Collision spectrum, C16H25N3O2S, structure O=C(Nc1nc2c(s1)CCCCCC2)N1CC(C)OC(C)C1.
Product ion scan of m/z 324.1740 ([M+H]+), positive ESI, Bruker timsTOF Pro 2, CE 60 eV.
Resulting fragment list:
INTENSE | 209.075, 138.997
MODERATE | 153.012, 85.971, 79.056, 91.055, 84.045
FAINT | 105.071
